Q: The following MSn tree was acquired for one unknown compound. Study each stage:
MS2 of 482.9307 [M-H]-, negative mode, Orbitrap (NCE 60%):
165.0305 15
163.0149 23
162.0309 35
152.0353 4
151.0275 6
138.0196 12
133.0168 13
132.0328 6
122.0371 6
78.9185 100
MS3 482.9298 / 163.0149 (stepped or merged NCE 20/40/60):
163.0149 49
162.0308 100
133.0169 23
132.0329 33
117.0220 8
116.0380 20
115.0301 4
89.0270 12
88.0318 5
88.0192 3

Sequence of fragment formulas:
C16H13Br2N4O4-, minus C9H10Br2N2O gives C7H3N2O3-
{"formula": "C16H14Br2N4O4", "smiles": "Cc1c(Br)cc(NCC(=O)NN=Cc2cc([N+](=O)[O-])ccc2O)cc1Br", "name": "L67"}
